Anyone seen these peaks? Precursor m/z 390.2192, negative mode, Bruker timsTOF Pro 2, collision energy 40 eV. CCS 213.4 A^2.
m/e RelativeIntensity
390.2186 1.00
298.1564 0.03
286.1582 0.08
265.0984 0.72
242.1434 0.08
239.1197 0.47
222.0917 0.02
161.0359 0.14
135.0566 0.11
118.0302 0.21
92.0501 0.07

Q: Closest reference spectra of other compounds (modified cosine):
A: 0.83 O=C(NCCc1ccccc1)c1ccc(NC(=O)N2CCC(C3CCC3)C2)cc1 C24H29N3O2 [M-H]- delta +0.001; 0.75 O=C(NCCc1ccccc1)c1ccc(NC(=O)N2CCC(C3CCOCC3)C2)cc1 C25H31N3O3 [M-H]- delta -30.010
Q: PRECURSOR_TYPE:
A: [M-H]-
Q: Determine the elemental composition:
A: C24H29N3O2
Q: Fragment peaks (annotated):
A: 265.0984 C16H13N2O2-; 242.1434 C15H18N2O-; 239.1197 C15H15N2O-; 161.0359 C8H5N2O2-; 135.0566 C7H7N2O-; 118.0302 C7H4NO-; 92.0501 C6H6N-
Q: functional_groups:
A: amide, urea, benzene ring
Q: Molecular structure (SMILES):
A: O=C(NCCc1ccccc1)c1ccc(NC(=O)N2CCCC3(CC2)CC3)cc1
